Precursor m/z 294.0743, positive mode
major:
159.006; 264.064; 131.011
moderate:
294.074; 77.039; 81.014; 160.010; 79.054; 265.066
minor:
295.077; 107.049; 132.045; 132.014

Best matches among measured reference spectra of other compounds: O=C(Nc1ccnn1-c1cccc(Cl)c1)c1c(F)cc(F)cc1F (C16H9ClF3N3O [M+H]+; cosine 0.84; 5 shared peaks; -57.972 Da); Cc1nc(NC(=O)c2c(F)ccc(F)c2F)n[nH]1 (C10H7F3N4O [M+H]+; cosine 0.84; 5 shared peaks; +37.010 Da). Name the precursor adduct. [M+H-H2O]+. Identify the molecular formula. C15H12F3NO3. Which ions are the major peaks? 264.064 C14H9F3NO+; 159.006 C7H2F3O+; 131.011 C6H2F3+; 79.054 C6H7+; 77.039 C6H5+. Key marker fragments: 77.039 = phenyl. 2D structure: COc1ccc(NC(=O)c2c(F)ccc(F)c2F)cc1CO. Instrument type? Bruker timsTOF Pro 2. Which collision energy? 20/40/60 eV combined. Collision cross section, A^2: 161.4.
